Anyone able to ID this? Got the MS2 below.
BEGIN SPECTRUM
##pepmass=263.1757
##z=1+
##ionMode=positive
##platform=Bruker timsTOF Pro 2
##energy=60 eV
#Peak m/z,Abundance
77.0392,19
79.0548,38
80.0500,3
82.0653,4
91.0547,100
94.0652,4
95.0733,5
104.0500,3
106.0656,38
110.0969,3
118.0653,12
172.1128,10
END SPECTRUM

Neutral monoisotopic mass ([M+H]+): 263.1757 - 1.0073 = 262.1684 Da
Within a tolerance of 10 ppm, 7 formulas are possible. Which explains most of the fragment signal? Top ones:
C15H22N2O2 +1.1 ppm, 100%
C8H22N8S -1.5 ppm, 24%
C12H23FN2O3 -3.2 ppm, 5%
C10H23ClN6 +4.4 ppm, 5%
C8H19FN8O +7.0 ppm, 28%
Record: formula C15H22N2O2; mass accuracy +1.1 ppm; RDBE 6; chosen by fragment support.
Product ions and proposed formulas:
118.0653 C8H8N+, loss of C7H15NO2
106.0656 C7H8N+, loss of C8H15NO2
91.0547 C7H7+, loss of C8H16N2O2; benzyl/tropylium
79.0548 C6H7+, loss of C9H16N2O2
77.0392 C6H5+, loss of C9H18N2O2; phenyl
Bond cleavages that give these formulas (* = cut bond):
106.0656 *C(N)c1ccccc1
91.0547 *C(*)c1ccccc1
79.0548 *c1ccccc1
77.0392 *c1ccccc1
Structure: CC(O)C1CCN(C(=O)C(N)c2ccccc2)CC1 (C15H22N2O2).
